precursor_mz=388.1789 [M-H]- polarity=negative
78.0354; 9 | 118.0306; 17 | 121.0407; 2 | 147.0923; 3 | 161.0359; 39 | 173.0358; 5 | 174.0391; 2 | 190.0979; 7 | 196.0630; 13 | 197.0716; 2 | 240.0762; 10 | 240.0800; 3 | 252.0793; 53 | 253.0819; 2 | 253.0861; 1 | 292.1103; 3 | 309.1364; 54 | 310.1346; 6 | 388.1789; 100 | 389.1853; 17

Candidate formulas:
C22H23N5O2 (+2.6 ppm), C17H21F2N9 (-6.7 ppm), C13H33Cl2N7S (-8.6 ppm), C14H22F3N9O (-9.7 ppm); 77 CHNOPSFCl formulas within 10 ppm
Top-ranked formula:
C22H23N5O2
Molecular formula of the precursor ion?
C22H22N5O2-
What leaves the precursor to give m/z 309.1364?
C5H5N
What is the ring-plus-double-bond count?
14
Propose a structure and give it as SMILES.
Cc1n[nH]c(C)c1C1CCCN1C(=O)c1cccc(NC(=O)c2cccnc2)c1
Which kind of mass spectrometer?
Bruker timsTOF Pro 2
CE:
40 eV
Collision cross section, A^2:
193.3
